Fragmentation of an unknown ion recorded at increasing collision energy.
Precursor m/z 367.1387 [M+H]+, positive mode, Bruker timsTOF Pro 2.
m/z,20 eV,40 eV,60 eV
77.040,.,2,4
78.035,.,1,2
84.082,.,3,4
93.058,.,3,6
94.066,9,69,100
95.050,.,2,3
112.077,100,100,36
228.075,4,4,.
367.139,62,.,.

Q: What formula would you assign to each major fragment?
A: 112.077 C6H10NO+
Q: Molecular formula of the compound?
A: C17H17F3N4O2
Q: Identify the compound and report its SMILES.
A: O=C(Nc1cnn(-c2ccc(C(F)(F)F)cc2)c1)C1CC2OCCC2N1
